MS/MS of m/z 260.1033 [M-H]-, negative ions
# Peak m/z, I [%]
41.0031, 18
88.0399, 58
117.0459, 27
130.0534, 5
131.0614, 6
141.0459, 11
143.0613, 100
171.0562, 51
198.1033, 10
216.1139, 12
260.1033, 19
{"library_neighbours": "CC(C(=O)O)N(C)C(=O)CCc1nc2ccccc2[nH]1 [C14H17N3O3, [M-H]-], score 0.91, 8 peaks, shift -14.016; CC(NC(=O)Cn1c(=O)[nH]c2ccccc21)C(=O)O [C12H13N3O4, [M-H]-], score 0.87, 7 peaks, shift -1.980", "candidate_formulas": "C10H19ClF3NO (-0.6 ppm), C8H15F4N3O2 (+2.1 ppm), C11H17F2N3S (-2.1 ppm), C13H15N3O3 (-2.9 ppm); 8 CHNOPSFCl formulas within 5 ppm", "formula": "C13H15N3O3", "fragments": "216.1139 C12H14N3O-; 198.1033 C12H12N3-; 171.0562 C10H7N2O-; 143.0613 C9H7N2-; 131.0614 C8H7N2-; 117.0459 C7H5N2-; 88.0399 C3H6NO2-; 41.0031 C2HO-", "smiles": "CC(NC(=O)CCc1nc2ccccc2[nH]1)C(=O)O", "instrument": "Orbitrap ID-X, MSn scans merged into one pseudo-MS2", "collision_energy": "merged NCE 20/30/40/60"}
